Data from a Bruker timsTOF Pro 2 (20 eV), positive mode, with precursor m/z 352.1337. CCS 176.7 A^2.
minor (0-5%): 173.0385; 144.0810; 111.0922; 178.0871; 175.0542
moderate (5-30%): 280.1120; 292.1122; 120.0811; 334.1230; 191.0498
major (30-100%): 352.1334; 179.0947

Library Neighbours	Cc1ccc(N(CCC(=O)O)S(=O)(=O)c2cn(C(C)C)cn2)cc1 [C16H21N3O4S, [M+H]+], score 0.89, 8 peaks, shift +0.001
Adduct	[M+H]+
Formula	C16H21N3O4S
Precursor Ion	C16H22N3O4S+
Fragments	334.1230 C16H20N3O3S+; 292.1122 C14H18N3O2S+; 280.1120 C13H18N3O2S+; 179.0947 C10H13NO2+; 120.0811 C8H10N+
Smiles	CCn1cc(S(=O)(=O)N(CCC(=O)O)c2ccccc2C)nc1C
Name	3-[N-(2-methylphenyl)-1-ethyl-2-methyl-1H-imidazole-4-sulfonamido]propanoic acid
